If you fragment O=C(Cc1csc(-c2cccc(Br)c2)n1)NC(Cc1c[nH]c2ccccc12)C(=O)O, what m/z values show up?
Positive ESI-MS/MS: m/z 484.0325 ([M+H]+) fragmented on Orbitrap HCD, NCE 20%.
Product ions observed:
pic 130.0652 intensité 11; pic 159.0918 intensité 100; pic 169.0762 intensité 6; pic 188.0709 intensité 43; pic 205.0974 intensité 26; pic 236.1073 intensité 5; pic 251.9482 intensité 6; pic 279.9433 intensité 14; pic 296.9698 intensité 13; pic 297.9538 intensité 15; pic 306.9542 intensité 9; pic 354.9753 intensité 5; pic 420.0172 intensité 22; pic 438.0278 intensité 50; pic 466.0227 intensité 12; pic 484.0333 intensité 67
